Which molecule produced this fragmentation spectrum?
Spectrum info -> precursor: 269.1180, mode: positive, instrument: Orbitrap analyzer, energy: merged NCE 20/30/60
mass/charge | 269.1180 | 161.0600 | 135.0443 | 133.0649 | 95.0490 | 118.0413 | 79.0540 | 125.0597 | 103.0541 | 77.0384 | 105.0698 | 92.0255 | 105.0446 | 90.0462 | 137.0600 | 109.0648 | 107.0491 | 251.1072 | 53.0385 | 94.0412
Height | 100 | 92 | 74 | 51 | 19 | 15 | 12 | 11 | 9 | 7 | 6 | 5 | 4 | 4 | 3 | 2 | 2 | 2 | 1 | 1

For [M+H]+ the neutral molecule weighs 269.1180 - 1.0073 = 268.1107.
Against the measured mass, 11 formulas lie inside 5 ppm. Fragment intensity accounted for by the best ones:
C10H16N6OS +0.3 ppm, 97%
C14H17FO4 -1.4 ppm, 99%
C17H16O3 +2.9 ppm, 99%
C7H17FN6O2S -3.9 ppm, 96%
C7H14F2N6O3 +4.4 ppm, 96%
Fragment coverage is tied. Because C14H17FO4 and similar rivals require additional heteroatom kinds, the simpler C17H16O3 is chosen (+2.9 ppm; RDBE 10).
Fragments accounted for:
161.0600 C10H9O2+, loss of C7H8O
135.0443 C8H7O2+, loss of C9H10O; methylenedioxybenzyl or methoxybenzoyl
133.0649 C9H9O+, loss of C8H8O2
118.0413 C8H6O+, loss of C9H11O2
105.0698 C8H9+, loss of C9H8O3
103.0541 C8H7+, loss of C9H10O3
95.0490 C6H7O+, loss of C11H10O2
79.0540 C6H7+, loss of C11H10O3
77.0384 C6H5+, loss of C11H12O3; phenyl
What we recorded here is 4,4'-Dimethoxychalcone, with formula C17H16O3 and SMILES COc1ccc(C=CC(=O)c2ccc(OC)cc2)cc1.
Assigned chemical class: Chalcones and dihydrochalcones
